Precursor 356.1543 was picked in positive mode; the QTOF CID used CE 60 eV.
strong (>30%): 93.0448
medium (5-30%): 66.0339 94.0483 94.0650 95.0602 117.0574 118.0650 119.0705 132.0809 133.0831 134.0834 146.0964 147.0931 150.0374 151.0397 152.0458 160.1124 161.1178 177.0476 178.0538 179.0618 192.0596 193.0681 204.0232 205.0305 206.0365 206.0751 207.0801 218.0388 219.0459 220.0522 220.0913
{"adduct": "[M+H]+", "formula": "C18H21N5OS", "groups": "amide, thiazole", "smiles": "CCCn1c(C)cc(-c2csc(NC(=O)c3cnc(C)cn3)n2)c1C"}
